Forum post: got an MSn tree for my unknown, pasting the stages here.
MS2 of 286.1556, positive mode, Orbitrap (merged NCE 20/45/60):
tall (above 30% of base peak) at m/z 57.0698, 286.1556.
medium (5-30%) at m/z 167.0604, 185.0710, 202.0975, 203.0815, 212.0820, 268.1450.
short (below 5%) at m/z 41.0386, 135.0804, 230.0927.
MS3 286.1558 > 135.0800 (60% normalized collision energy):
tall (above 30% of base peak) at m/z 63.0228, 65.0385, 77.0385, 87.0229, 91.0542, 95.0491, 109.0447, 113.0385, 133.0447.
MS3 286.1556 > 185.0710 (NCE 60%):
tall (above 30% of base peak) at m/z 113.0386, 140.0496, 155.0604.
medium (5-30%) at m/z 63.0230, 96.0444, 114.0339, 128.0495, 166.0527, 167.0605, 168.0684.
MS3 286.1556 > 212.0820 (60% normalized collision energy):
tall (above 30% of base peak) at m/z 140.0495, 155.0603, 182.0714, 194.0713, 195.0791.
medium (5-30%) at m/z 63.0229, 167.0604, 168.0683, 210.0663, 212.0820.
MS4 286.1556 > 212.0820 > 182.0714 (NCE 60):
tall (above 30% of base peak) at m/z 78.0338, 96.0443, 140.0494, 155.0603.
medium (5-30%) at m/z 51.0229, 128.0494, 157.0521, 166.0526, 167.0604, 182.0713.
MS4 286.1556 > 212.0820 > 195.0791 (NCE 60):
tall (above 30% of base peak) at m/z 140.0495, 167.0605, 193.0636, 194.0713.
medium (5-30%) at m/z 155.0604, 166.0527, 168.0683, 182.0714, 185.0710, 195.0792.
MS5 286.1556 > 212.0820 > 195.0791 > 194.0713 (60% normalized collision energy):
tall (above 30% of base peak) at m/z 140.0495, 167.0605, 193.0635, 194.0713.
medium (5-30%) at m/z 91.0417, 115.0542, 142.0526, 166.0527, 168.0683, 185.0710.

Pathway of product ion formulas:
C16H20N3O2+ -(C5H11NO)-> C11H9N2O+
C16H20N3O2+ -(C4H10O)-> C12H10N3O+ -(CH2O)-> C11H8N3+
C16H20N3O2+ -(C4H10O)-> C12H10N3O+ -(HO)-> C12H9N3+ -(H)-> C12H8N3+
Which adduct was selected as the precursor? [M+H]+
Composition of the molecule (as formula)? C16H19N3O2
SMILES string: c1cc(CO)cc(-c2ccc(NC(=O)C(C)(C)C)nc2)n1
